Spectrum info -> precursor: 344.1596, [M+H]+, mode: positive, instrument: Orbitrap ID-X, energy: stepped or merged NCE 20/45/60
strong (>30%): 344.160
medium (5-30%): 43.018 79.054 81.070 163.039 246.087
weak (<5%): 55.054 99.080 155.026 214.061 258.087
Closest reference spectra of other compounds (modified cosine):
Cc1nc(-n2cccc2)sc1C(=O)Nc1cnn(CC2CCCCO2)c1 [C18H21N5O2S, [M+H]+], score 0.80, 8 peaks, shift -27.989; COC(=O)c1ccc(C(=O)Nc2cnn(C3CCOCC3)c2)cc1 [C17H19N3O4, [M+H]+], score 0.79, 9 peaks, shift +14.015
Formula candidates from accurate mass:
C13H30ClN3OS2 (+1.3 ppm), C16H23F2N3OS (-1.9 ppm), C18H21N3O4 (-2.6 ppm), C17H24F2NO2P (+3.1 ppm); 24 CHNOPSFCl formulas within 5 ppm
Molecular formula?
C18H21N3O4
Note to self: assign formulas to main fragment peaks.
246.087 C12H12N3O3+, 163.039 C9H7O3+, 81.070 C6H9+, 79.054 C6H7+, 43.018 C2H3O+
Structure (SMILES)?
COC(=O)c1ccc(C(=O)Nc2cnn(CC3CCCCO3)c2)cc1
